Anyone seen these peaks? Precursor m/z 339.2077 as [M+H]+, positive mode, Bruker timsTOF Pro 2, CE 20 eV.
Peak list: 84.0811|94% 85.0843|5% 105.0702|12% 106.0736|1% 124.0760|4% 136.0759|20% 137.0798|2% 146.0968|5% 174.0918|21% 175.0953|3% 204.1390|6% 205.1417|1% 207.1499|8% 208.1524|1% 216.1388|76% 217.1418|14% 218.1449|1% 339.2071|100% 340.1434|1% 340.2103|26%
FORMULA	C21H26N2O2
SMILES	COc1ccccc1NC1CCN(C(=O)C(C)c2ccccc2)CC1
